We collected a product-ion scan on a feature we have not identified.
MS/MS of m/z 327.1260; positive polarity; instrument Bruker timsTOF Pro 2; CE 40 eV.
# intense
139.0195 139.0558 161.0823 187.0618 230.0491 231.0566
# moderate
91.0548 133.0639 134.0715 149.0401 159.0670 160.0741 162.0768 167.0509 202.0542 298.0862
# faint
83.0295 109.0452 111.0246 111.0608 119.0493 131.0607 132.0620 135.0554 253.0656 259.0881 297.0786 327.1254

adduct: [M+H]+
formula: C17H15FN4O2
smiles: CCOc1c(F)cccc1C(=O)Nc1cnccc1-n1cccn1
